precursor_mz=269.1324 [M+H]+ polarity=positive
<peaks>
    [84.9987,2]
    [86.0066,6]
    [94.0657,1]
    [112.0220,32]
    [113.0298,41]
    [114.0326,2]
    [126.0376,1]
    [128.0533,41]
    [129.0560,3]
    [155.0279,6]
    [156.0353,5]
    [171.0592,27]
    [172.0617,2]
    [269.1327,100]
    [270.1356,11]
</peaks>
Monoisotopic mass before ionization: 268.1245. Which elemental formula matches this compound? C13H20N2O2S. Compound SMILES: CC(C)c1ncc(C(=O)NC2(C)CCCOC2)s1. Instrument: Bruker timsTOF Pro 2. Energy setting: 20/40/60 eV combined. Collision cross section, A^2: 168.4.
